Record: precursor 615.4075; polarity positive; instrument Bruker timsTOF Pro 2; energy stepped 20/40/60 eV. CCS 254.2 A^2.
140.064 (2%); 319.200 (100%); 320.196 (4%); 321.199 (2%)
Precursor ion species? [2M+Na]+
From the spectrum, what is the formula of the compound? C16H28N2O3
Enter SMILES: N1(C(=O)C(C)N2CCOCC2)CCOC2(CCCCC2)C1
Assigned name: (2S)-2-(morpholin-4-yl)-1-{1-oxa-4-azaspiro[5.5]undecan-4-yl}propan-1-one
